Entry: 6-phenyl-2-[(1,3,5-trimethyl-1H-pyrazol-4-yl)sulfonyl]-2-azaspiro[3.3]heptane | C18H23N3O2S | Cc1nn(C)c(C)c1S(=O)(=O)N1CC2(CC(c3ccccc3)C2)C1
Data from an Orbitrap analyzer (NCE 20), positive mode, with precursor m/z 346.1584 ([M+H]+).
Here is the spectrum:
**+++ >30%** 346.159 [C18H24N3O2S+]
**++ 5-30%** 140.016 [C6H6NOS+] 173.038 [C6H9N2O2S+] 237.106
**+ <5%** 98.096 [C6H12N+]
